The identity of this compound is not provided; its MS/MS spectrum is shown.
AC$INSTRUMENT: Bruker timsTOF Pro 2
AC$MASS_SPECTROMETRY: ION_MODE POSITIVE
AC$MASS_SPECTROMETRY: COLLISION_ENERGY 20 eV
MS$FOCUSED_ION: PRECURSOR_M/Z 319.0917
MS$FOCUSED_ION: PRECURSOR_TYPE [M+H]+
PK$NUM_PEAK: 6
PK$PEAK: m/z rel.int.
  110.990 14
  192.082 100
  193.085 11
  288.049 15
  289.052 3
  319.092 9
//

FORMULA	C16H15FN2O2S
SMILES	CN1C(=O)CC(NC(=O)c2ccsc2)C1c1ccc(F)cc1
NAME	N-[2-(4-fluorophenyl)-1-methyl-5-oxopyrrolidin-3-yl]thiophene-3-carboxamide
